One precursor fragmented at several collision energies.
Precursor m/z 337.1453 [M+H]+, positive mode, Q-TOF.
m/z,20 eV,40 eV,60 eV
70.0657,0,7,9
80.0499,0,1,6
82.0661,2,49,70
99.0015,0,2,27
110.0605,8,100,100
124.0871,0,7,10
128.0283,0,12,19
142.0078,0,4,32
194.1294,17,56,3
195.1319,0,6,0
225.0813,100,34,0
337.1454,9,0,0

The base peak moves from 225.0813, C9H13N4OS+, at the lowest energy to 110.0605, C6H8NO+, at the highest.
Question: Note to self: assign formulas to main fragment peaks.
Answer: 225.0813 C9H13N4OS+, 194.1294 C10H16N3O+, 142.0078 C4H4N3OS+, 128.0283 C4H6N3S+, 110.0605 C6H8NO+, 99.0015 C3H3N2S+, 82.0661 C5H8N+
Question: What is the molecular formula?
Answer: C14H20N6O2S
Question: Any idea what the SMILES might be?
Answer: Cc1nnc(NC(=O)CN2CCCC2c2noc(C(C)C)n2)s1
